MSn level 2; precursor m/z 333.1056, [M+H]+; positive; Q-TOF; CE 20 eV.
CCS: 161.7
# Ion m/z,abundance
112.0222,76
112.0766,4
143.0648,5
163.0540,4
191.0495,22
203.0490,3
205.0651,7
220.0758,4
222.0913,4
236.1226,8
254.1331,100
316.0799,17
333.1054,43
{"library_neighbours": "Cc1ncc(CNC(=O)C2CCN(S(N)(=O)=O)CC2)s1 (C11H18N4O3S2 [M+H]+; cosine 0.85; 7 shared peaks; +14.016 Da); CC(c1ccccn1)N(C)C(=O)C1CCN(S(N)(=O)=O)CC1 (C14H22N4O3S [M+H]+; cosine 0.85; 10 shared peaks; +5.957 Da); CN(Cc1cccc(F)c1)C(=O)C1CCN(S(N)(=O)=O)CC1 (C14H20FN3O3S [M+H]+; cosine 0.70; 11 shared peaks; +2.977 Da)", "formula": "C12H20N4O3S2", "precursor_ion": "C12H21N4O3S2+", "name": "N-methyl-N-[(4-methyl-1,3-thiazol-5-yl)methyl]-1-sulfamoylpiperidine-4-carboxamide", "smiles": "Cc1ncsc1CN(C)C(=O)C1CCN(S(N)(=O)=O)CC1"}
